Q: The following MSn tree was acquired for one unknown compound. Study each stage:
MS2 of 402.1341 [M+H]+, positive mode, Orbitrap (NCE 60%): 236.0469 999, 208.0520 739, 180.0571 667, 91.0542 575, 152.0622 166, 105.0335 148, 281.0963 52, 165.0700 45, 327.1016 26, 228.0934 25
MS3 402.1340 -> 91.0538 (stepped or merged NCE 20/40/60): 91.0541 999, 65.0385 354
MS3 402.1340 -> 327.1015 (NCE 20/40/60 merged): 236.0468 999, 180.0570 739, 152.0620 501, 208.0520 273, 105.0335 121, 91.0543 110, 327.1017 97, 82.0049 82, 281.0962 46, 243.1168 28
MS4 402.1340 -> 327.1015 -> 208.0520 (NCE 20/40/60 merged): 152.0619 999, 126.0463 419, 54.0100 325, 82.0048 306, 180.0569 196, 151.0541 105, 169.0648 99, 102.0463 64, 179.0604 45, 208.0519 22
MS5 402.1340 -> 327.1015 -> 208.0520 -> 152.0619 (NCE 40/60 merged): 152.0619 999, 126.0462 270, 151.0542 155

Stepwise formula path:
C24H20NO5+ -(C17H13NO5)-> C7H7+
C24H20NO5+ -(C2H5NO2)-> C22H15O3+ -(C8H7O)-> C14H8O2+ -(C2O2)-> C12H8+
Q: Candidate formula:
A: C24H19NO5
Q: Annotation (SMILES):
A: O=C(O)CNC(=O)c1c(-c2ccccc2)oc2ccc(OCc3ccccc3)cc12
